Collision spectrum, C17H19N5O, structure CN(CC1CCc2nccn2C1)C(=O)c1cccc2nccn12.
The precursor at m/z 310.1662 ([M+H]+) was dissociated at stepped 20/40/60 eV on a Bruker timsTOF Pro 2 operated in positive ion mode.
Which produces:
81.045 3 C4H5N2+
107.061 2 C6H7N2+
117.045 31 C7H5N2+
119.061 11 C7H7N2+
121.076 11 C7H9N2+
133.076 4 C8H9N2+
135.092 17 C8H11N2+
145.040 27 C8H5N2O+
176.082 4 C9H10N3O+
188.082 4 C10H10N3O+
192.114 5 C10H14N3O+
310.167 100 C17H20N5O+
Collision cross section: 174.5
